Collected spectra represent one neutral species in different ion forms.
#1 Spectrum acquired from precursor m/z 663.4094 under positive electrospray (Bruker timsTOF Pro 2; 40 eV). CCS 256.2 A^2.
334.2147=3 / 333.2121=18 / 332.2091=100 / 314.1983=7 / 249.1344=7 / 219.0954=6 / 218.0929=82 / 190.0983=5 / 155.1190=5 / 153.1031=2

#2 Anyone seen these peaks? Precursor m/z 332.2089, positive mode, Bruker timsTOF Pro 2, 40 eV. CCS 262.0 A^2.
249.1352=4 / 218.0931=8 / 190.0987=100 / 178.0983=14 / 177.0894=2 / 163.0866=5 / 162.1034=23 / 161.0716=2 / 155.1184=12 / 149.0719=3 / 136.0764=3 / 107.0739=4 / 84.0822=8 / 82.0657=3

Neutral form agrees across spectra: 331.2011 from 663.4094 as [2M+H]+; 331.2016 from 332.2089 as [M+H]+.
{"formula": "C17H25N5O2", "fragments": "from the [M+H]+ precursor, 190.0987 C10H12N3O+; 178.0983 C9H12N3O+; 162.1034 C9H12N3+; 155.1184 C8H15N2O+; 84.0822 C5H10N+", "smiles": "Cn1nc(OCC(=O)N(C)C2CCNCC2)c2c(C)cc(C)nc21", "name": "N-methyl-N-(piperidin-4-yl)-2-({1,4,6-trimethyl-1H-pyrazolo[3,4-b]pyridin-3-yl}oxy)acetamide"}
